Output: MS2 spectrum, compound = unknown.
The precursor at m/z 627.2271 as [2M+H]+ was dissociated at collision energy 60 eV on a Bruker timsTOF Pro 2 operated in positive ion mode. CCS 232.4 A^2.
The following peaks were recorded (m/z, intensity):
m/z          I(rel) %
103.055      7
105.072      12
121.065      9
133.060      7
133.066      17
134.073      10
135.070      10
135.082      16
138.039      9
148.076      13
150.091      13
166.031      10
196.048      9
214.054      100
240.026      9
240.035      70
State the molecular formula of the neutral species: C13H19N3O4S. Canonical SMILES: C=CCNC(=O)NCCc1ccc(OC)c(S(N)(=O)=O)c1.
